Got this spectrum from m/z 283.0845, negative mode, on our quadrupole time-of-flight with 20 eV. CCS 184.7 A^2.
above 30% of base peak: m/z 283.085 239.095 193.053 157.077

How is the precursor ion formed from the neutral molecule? [M-H]-. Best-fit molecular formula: C13H17ClN2O3. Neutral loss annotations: CO2 (carbon dioxide) to 239.095. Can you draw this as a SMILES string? O=C(O)c1cnc(N2CCCC(OCC)C2)c(Cl)c1.
